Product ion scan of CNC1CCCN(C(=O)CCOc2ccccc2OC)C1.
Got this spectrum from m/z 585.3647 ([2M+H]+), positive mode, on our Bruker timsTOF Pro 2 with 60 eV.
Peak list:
>30%: 84.081, 293.187, 169.134, 138.092, 262.146, 179.073
5-30%: 151.123, 208.098, 115.124, 139.124
CCS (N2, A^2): 228.2
